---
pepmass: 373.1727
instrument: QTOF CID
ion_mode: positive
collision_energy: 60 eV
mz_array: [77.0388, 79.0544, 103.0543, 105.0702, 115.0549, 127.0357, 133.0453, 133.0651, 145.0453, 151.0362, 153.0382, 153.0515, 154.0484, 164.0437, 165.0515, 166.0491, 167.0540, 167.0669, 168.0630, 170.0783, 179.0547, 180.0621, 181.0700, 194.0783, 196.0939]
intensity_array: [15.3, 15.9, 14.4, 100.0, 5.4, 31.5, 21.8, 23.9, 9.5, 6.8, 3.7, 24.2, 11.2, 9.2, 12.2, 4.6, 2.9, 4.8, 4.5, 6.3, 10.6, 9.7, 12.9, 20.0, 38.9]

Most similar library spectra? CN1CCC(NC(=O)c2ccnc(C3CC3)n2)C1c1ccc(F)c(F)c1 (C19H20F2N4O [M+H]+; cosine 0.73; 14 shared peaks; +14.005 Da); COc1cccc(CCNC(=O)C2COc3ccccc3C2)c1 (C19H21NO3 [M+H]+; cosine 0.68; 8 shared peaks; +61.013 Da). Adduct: [M+H]+. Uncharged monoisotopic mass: 372.1649. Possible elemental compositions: C21H22F2N2O2 (+1.3 ppm), C16H22F6N2O (+4.8 ppm), C10H26FN8O2PS (+8.9 ppm); 81 CHNOPSFCl formulas within 10 ppm. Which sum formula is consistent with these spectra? C21H22F2N2O2. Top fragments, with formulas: 196.0939 C11H12F2N+; 127.0357 C7H5F2+; 105.0702 C8H9+. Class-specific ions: 77.0388 = phenyl. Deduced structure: CN1CCC(NC(=O)C2COc3ccccc3C2)C1c1ccc(F)c(F)c1.
